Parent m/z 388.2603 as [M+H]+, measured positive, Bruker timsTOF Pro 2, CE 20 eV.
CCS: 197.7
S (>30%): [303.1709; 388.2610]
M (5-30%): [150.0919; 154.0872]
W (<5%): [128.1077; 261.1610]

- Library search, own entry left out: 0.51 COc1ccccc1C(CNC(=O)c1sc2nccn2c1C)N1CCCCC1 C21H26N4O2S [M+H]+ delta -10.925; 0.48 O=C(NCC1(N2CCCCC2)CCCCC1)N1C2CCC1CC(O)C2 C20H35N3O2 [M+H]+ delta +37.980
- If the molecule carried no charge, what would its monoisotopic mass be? 387.2522
- Candidate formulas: C22H33N3O3 (+2.1 ppm), C17H33F4N3O2 (+5.5 ppm), C15H30FN9O2 (+6.1 ppm); 30 CHNOPSFCl formulas within 10 ppm
- From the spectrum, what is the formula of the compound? C22H33N3O3
- Which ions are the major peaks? 303.1709 C17H23N2O3+; 154.0872 C8H12NO2+; 150.0919 C9H12NO+
- Which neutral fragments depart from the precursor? C5H11N (piperidine) to 303.1709
- In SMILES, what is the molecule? COc1ccccc1C(CNC(=O)N1CCC(O)CC12CC2)N1CCCCC1
